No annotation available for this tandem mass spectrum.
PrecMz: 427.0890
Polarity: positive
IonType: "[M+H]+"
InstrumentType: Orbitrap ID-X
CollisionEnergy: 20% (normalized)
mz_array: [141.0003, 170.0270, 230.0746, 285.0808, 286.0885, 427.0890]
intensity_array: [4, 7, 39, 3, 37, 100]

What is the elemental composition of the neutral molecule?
C20H18N4O3S2
Substructures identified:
sulfonamide, benzene ring, thiazole
Known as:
N-({3-[3-(2-ETHYL-1,3-THIAZOL-4-YL)PHENYL]-1,2,4-OXADIAZOL-5-YL}METHYL)BENZENESULFONAMIDE
Resolved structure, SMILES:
CCc1nc(-c2cccc(-c3noc(CNS(=O)(=O)c4ccccc4)n3)c2)cs1
